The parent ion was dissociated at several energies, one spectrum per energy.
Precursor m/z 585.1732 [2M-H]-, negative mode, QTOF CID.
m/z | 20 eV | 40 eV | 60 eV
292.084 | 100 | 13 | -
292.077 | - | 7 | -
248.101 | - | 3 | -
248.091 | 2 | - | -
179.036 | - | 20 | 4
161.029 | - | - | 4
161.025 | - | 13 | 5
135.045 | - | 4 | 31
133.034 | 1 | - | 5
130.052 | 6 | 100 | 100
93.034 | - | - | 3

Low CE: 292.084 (C14H14NO6-) most intense. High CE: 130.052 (C5H8NO3-) most intense.
fragments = 292.084 C14H14NO6-; 161.025 C9H5O3-; 135.045 C8H7O2-; 130.052 C5H8NO3-
formula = C14H15NO6
smiles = O=C(O)C1COCCN1C(=O)Cc1ccc2c(c1)OCO2
